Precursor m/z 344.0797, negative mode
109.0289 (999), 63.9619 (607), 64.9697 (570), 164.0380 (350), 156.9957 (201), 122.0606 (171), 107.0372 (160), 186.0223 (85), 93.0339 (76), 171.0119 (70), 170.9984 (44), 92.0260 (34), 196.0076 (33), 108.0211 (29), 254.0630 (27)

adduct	[M-H]-
candidate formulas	C9H20ClN5O5S (-1.1 ppm), C14H16FNO8 (+2.8 ppm), C14H19NO7S (-3.6 ppm), C13H12ClN9O (+4.8 ppm); 41 CHNOPSFCl formulas within 5 ppm
formula	C14H19NO7S
fragments	164.0380 C5H10NO3S-; 64.9697 HO2S-; 63.9619 O2S-
groups	carboxylic acid; methoxy; sulfonamide; benzene ring
smiles	COc1cc(S(=O)(=O)NC2CCCOC2)cc(C(=O)O)c1OC
instrument	Orbitrap ID-X
collision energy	60% (normalized)
